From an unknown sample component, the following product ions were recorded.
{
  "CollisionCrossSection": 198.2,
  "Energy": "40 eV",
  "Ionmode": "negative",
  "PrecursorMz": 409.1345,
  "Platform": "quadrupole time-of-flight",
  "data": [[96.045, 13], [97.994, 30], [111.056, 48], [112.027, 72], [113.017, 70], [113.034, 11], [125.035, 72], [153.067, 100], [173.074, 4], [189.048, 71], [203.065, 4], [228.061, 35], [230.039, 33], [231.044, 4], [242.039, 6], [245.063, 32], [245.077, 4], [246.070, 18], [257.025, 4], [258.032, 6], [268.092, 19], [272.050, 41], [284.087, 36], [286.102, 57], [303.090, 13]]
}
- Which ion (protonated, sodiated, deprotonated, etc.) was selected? [M+HCOO]-
- Neutral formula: C17H21FN4O2S
- Annotated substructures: amide, thioether, benzene ring, imidazole
- SMILES: C(=O)(CN(CCCF)C(=O)c1cccc(-n2ccnc2SC)c1)NC
- Compound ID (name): 2-[N-(3-fluoropropyl)-1-{3-[2-(methylsulfanyl)-1H-imidazol-1-yl]phenyl}formamido]-N-methylacetamide
